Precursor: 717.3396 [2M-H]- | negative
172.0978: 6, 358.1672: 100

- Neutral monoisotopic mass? 359.1733
- Formula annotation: C20H25NO5
- Key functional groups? carboxylic acid, amide, benzene ring, furan
- SMILES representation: Cc1cc2occ(CC(=O)N(CCC(=O)O)C3CCOCC3)c2cc1C
- MS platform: Bruker timsTOF Pro 2
- Collision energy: 20 eV
- Collision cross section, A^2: 263.9
